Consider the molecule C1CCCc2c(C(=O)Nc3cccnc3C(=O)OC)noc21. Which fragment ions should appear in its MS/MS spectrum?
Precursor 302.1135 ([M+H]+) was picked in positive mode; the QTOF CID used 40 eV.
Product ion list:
78.0339 / 100 = C5H4N+ | 94.0651 / 7 = C6H8N+ | 119.0242 / 16 = C6H3N2O+ | 121.0402 / 20 = C6H5N2O+ | 156.0561 / 8 = C9H6N3+ | 157.0629 / 5 | 170.0718 / 21 = C10H8N3+ | 171.0737 / 11 | 172.0867 / 5 = C10H10N3+ | 181.0750 / 5 | 182.0713 / 6 = C11H8N3+ | 183.0805 / 11 | 188.0824 / 9 = C10H10N3O+ | 197.0710 / 10 | 198.0679 / 8 = C11H8N3O+ | 199.0805 / 6 | 224.0819 / 6 = C13H10N3O+ | 226.0978 / 10 = C13H12N3O+ | 242.0927 / 6 = C13H12N3O2+ | 270.0873 / 10 = C14H12N3O3+
